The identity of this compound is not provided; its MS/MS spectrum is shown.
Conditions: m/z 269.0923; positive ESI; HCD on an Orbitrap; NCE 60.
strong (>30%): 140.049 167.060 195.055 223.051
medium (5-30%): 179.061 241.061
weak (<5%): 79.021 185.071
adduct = [M+H]+
formula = C15H12N2O3
smiles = CCOC(=O)c1c[nH]c2c(ccc3cccnc32)c1=O
